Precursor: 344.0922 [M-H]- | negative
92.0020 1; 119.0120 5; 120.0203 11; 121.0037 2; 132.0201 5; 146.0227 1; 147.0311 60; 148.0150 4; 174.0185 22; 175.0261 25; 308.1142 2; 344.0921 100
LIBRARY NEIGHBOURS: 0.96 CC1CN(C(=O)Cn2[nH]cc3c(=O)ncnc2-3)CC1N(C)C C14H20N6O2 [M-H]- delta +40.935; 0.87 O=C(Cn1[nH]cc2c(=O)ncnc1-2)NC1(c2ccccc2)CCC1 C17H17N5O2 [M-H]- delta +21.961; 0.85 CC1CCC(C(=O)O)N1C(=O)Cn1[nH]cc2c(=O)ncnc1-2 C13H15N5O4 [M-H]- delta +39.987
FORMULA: C16H16ClN5O2
RDBE: 11
SMILES: CC(c1ccccc1Cl)N(C)C(=O)Cn1[nH]cc2c(=O)ncnc1-2
INSTRUMENT: Bruker timsTOF Pro 2
COLLISION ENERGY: 20/40/60 eV combined
CCS: 180.5
